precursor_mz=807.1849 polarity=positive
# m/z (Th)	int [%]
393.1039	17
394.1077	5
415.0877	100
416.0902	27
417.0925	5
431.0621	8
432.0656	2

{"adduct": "[2M+Na]+", "formula": "C22H14F2N2O3", "instrument": "Bruker timsTOF Pro 2", "collision_energy": "20/40/60 eV combined", "ccs": "266.7"}
